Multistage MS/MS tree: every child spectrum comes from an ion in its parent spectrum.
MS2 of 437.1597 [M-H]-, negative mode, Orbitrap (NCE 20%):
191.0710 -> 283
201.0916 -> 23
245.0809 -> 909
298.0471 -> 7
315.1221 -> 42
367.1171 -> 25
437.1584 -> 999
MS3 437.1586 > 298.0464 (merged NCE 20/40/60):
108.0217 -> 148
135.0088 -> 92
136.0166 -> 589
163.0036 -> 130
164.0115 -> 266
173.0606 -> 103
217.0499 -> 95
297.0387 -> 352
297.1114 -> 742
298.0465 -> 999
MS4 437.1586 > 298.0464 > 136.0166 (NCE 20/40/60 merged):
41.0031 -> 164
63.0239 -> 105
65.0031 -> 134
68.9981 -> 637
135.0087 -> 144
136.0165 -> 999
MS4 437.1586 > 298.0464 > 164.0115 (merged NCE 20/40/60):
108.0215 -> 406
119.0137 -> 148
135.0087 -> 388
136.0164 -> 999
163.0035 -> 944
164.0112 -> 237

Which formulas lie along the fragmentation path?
C25H25O7- -(C9H15O)-> C16H10O6-
- What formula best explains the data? C25H26O7
- What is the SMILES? C=C(C)C(O)Cc1c(O)cc(O)c2c(=O)c(CC=C(C)C)c(-c3ccc(O)cc3O)oc12
